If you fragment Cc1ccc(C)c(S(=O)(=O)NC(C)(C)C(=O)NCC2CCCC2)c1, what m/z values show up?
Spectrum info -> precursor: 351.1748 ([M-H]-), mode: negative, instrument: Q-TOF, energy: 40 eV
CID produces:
m/z                RelativeIntensity
=====================================
184.044            1000
169.033            195
351.176            167
224.076            62
120.082            40
166.123            32
